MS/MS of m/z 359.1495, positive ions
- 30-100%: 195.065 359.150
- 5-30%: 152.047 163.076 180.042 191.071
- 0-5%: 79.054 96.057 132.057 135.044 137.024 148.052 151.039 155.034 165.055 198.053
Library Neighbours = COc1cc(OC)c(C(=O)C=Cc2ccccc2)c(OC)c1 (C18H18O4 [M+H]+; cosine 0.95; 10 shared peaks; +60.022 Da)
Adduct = [M+H]+
Neutral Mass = 358.1416
Formula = C20H22O6
Fragments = 195.065 C10H11O4+, 191.071 C11H11O3+, 180.042 C9H8O4+, 163.076 C10H11O2+, 152.047 C8H8O3+, 148.052 C9H8O2+
Class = Linear 1,3-diarylpropanoids
Groups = ketone, methoxy, benzene ring
Name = 3,4,2',4',6'-PENTAMETHOXYCHALCONE
Smiles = C(=O)(C=Cc1ccc(OC)c(OC)c1)c1c(OC)cc(OC)cc1OC
Instrument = Orbitrap ID-X
Collision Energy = stepped or merged NCE 20/30/60
